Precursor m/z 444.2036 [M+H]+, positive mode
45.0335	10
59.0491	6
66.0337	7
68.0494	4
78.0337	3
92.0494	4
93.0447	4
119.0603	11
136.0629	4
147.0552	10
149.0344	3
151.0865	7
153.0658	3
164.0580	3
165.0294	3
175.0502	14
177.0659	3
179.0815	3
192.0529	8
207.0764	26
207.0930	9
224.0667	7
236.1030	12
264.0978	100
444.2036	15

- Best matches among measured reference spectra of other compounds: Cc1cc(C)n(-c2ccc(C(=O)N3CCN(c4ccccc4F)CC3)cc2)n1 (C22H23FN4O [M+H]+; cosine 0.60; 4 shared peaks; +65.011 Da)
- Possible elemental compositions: C22H26FN5O4 (-1.3 ppm), C24H30ClN3O3 (-2.8 ppm), C17H29F4N5O2S (-3.4 ppm), C25H25F4N3 (-4.8 ppm); 71 CHNOPSFCl formulas within 5 ppm
- Molecular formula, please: C22H26FN5O4
- Elemental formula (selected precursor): C22H27FN5O4+
- how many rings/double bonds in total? 12
- Elucidated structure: COCCn1c(C(=O)N2CCN(c3ccccc3F)CC2)cc2c(=O)n(C)c(=O)n(C)c21
- Which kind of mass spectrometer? Orbitrap ID-X, MSn scans merged into one pseudo-MS2
- Energy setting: merged NCE 20/30/40/60
